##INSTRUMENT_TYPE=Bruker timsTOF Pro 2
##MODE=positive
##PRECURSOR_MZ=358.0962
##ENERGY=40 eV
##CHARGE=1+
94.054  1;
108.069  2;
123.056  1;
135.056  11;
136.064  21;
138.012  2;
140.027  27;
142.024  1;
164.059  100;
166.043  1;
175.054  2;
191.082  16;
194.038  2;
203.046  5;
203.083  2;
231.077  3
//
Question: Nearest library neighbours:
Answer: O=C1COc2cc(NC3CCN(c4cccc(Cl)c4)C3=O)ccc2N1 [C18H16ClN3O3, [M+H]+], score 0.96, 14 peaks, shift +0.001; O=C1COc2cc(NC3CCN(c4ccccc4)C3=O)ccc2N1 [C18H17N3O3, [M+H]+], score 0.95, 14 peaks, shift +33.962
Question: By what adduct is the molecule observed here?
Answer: [M+H]+
Question: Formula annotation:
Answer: C18H16ClN3O3
Question: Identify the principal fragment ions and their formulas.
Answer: 191.082 C10H11N2O2+; 140.027 C7H7ClN+; 135.056 C7H7N2O+
Question: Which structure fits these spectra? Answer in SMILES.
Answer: O=C1COc2cc(NC3CCN(c4ccc(Cl)cc4)C3=O)ccc2N1
Question: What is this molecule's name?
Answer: 7-{[1-(4-chlorophenyl)-2-oxopyrrolidin-3-yl]amino}-3,4-dihydro-2H-1,4-benzoxazin-3-one
